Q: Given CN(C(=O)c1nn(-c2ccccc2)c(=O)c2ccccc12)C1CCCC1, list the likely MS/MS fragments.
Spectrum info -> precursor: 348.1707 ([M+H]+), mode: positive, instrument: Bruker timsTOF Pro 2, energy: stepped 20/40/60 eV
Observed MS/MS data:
65.0382 12 C5H5+
93.0334 24 C6H5O+
102.0340 9
129.0448 6 C8H5N2+
130.0289 14 C8H4NO+
193.0745 6 C13H9N2+
205.0759 6 C14H9N2+
221.0713 66 C14H9N2O+
223.0851 6 C14H11N2O+
249.0664 100 C15H9N2O2+
280.1087 78 C16H14N3O2+
348.1716 47 C21H22N3O2+
